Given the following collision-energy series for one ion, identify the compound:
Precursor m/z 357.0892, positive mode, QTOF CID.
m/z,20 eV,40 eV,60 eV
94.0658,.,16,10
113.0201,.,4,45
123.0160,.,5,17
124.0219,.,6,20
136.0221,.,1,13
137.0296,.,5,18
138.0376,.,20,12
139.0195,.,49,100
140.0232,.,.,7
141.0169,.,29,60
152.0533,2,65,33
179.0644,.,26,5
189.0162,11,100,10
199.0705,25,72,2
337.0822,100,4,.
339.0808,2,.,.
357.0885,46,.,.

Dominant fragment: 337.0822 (C16H15F2N2O2S+) at low energy, 139.0195 (C7H4FO2+) at high energy.
How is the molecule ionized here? [M+H]+. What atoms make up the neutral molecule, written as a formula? C16H15F3N2O2S. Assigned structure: O=C(c1c(F)cccc1OC(F)F)N1CCC(c2nccs2)CC1.
